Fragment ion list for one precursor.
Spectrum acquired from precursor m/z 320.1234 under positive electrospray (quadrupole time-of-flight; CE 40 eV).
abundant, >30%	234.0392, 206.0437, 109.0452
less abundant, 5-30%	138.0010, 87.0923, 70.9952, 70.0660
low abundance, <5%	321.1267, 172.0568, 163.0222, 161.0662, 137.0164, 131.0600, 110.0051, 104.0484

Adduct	[M+H]+
Precursor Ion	C16H19FN3OS+
Formula	C16H18FN3OS
Rdbe	9
Smiles	Fc1ccc(Cc2nc(CC(=O)N3CCC(N)C3)cs2)cc1
Name	1-(3-aminopyrrolidin-1-yl)-2-{2-[(4-fluorophenyl)methyl]-1,3-thiazol-4-yl}ethan-1-one
